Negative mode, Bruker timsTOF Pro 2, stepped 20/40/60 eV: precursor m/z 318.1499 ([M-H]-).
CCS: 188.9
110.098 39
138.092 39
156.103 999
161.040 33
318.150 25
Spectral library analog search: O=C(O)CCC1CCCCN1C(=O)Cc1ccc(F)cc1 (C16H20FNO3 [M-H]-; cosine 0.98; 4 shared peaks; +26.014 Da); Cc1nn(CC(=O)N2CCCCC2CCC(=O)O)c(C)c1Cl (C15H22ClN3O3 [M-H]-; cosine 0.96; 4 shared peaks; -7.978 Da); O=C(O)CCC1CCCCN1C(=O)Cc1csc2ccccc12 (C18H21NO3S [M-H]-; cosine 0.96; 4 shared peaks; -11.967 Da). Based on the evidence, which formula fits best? C18H22FNO3. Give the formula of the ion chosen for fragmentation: C18H21FNO3-. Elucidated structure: O=C(O)CCC1CCCCN1C(=O)CC=Cc1ccc(F)cc1.
